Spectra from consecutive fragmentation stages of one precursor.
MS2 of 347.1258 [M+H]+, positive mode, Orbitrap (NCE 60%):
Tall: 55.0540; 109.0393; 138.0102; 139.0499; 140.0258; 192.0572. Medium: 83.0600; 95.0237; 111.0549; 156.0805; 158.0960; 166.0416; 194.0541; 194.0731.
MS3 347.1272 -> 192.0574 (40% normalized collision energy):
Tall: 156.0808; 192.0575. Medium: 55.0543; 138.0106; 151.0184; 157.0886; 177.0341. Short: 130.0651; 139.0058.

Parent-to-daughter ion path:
C17H20ClN4O2+ -(C6H9N3O2)-> C11H11ClN+
FORMULA: C17H19ClN4O2
SMILES: COc1nccc(C(=O)NCC2CCN(c3ccc(Cl)cc3)C2)n1
